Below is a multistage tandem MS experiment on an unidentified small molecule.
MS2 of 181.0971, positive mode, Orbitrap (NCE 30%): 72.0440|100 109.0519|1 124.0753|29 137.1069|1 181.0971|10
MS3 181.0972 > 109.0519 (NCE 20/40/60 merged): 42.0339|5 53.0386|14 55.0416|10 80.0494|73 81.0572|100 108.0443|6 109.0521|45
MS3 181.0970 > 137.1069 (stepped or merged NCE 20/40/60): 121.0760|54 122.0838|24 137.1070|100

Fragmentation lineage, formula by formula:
C9H13N2O2+ -(C3H6NO)-> C6H7NO+
C9H13N2O2+ -(CO2)-> C8H13N2+
1. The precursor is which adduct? [M]+
2. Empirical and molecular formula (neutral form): C9H13N2O2+
3. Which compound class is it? Organoheterocyclic compounds > Pyridines and derivatives > Methylpyridines
4. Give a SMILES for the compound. CN(C)C(=O)Oc1ccc[n+](C)c1
5. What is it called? pyridostigmine
